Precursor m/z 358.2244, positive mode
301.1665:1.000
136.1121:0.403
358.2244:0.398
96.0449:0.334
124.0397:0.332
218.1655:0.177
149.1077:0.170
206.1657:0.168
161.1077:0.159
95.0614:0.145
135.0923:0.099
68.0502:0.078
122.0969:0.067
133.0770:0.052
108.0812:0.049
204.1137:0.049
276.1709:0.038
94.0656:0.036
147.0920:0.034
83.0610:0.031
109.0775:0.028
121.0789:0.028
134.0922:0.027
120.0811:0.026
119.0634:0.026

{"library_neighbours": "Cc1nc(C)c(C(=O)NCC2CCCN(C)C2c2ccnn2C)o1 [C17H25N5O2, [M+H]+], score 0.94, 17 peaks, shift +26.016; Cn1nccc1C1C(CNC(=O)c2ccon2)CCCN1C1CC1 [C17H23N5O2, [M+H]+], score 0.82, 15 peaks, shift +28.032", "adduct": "[M+H]+", "neutral_mass": "357.2165", "formula": "C19H27N5O2", "precursor_ion": "C19H28N5O2+", "rdbe": "9", "smiles": "Cc1nc(C)c(C(=O)NCC2CCCN(C3CC3)C2c2ccnn2C)o1", "instrument": "Bruker timsTOF Pro 2", "collision_energy": "20/40/60 eV combined", "ccs": "189.9"}
